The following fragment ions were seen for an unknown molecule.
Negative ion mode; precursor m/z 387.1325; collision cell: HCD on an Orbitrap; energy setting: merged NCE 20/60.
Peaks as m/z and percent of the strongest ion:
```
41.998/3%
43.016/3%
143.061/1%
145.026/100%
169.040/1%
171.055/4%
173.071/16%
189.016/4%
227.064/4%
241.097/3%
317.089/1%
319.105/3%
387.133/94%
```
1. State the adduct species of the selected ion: [M-H]-
2. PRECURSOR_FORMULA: C21H18F3N2O2-
3. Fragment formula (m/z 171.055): C10H7N2O-
4. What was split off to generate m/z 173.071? C11H9F3O
5. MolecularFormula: C21H19F3N2O2
6. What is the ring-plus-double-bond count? 12
7. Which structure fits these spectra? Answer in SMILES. O=C(C1CC1)N1CCCc2ccc(NC(=O)c3ccc(C(F)(F)F)cc3)cc21
